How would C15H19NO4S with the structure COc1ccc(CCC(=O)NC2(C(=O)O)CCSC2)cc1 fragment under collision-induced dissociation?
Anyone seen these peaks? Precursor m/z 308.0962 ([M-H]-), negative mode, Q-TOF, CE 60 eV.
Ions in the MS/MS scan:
+, 0-5%: 161.060 118.043
++, 5-30%: 117.035 146.037
+++, 30-100%: 119.051
